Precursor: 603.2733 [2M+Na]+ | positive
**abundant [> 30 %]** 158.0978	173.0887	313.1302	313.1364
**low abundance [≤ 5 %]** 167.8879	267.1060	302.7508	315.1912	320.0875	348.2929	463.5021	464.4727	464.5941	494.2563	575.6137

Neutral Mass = 290.1431
Formula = C16H19FN2O2
Smiles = c1ccc(N2CCCC2C2COCCC2O)c(C#N)c1F
Instrument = Bruker timsTOF Pro 2
Collision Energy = 60 eV
Ccs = 238.8
